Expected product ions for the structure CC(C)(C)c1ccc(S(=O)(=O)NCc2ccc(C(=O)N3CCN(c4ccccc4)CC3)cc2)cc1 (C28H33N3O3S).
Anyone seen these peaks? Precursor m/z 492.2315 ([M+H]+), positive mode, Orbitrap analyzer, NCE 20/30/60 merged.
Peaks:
104.049:17 "C7H6N+"; 132.044:100 "C8H6NO+"; 161.107:3 "C10H13N2+"; 166.044:3; 181.068:4 "C10H13OS+"; 330.116:91 "C18H20NO3S+"; 492.231:68 "C28H34N3O3S+"
